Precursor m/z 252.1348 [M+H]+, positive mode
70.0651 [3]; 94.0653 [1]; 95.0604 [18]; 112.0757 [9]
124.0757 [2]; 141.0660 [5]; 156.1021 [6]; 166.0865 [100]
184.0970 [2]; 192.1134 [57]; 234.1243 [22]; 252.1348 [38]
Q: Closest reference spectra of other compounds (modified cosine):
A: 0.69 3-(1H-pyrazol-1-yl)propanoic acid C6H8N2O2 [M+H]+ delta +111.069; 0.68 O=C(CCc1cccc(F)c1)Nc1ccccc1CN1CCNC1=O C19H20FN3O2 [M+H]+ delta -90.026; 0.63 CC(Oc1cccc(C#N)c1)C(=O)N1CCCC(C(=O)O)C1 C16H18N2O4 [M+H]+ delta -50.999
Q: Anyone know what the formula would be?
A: C12H17N3O3
Q: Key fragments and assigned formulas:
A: 234.1243 C12H16N3O2+; 192.1134 C10H14N3O+; 166.0865 C9H12NO2+; 112.0757 C6H10NO+; 95.0604 C5H7N2+
Q: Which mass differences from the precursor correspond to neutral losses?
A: H2O (water) to 234.1243, C2H4O2 (acetic acid) to 192.1134
Q: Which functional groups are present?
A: carboxylic acid; amide; pyrrolidine; pyrazole
Q: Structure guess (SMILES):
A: CC(C(=O)N1CCCC1CC(=O)O)n1cccn1
Q: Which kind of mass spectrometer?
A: Orbitrap ID-X
Q: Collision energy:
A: NCE 20
